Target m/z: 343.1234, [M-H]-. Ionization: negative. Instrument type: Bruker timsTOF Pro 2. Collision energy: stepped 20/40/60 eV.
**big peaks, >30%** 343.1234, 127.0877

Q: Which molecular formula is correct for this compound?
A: C17H20N4O2S
Q: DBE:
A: 10
Q: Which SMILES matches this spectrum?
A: NC(=O)C1CCCN(C(=O)Nc2cccnc2-c2csc(C)c2)C1
